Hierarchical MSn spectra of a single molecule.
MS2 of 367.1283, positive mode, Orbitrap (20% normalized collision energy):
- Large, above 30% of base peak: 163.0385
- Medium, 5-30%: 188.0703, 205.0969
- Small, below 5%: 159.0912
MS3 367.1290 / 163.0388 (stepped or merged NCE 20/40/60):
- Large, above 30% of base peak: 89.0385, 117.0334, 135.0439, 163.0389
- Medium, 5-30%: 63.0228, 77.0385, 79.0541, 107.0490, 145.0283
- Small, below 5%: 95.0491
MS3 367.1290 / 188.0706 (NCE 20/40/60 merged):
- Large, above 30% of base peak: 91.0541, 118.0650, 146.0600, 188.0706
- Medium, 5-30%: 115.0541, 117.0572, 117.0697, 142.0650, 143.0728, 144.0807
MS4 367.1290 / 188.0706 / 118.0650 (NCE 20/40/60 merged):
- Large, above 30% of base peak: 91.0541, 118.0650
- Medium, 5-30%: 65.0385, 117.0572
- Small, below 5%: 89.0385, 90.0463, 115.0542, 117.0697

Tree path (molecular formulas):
C20H19N2O5+, minus C11H12N2O2 gives C9H7O3+
C20H19N2O5+, minus C9H9NO3 gives C11H10NO2+, minus C3H2O2 gives C8H8N+
Which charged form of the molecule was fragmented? [M+H]+. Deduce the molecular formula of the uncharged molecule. C20H18N2O5. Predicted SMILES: c1(O)ccc(C=CC(=O)NC(Cc2c[nH]c3ccccc23)C(=O)O)cc1O. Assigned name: N-Caffeoyltryptophan. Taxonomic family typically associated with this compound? Rubiaceae.
